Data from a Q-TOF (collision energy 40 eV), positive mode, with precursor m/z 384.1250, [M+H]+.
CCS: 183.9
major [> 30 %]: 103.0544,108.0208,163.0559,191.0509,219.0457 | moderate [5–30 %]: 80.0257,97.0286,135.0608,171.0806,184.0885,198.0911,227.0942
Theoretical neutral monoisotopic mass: 383.1169. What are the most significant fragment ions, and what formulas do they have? 219.0457 C12H8FO3+; 198.0911 C13H12NO+; 191.0509 C11H8FO2+; 163.0559 C10H8FO+; 108.0208 C6H4O2+; 103.0544 C8H7+; 97.0286 C5H5O2+; 80.0257 C5H4O+. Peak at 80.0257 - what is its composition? C5H4O+. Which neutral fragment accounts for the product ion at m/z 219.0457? C9H11NO2. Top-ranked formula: C21H18FNO5. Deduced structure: O=C(NCC(C(=O)O)c1ccccc1)c1ccc(COc2ccc(F)cc2)o1. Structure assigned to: 3-({5-[(4-fluorophenoxy)methyl]furan-2-yl}formamido)-2-phenylpropanoic acid.
